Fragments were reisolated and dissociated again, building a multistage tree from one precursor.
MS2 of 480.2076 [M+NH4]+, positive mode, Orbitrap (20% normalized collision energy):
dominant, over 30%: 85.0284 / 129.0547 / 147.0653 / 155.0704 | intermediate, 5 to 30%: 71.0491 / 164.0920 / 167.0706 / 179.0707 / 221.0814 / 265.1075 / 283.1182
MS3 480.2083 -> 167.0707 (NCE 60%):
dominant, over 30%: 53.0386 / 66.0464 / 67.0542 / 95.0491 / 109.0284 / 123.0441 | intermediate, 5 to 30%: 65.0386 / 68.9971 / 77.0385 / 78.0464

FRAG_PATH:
C20H34NO12+ -(C11H23NO9)-> C9H11O3+
{"formula": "C20H30O12", "smiles": "C1(O)C(Oc2ccc(OC)c(OC)c2)OC(COC2OC(C)C(O)C(O)C2O)C(O)C1O"}
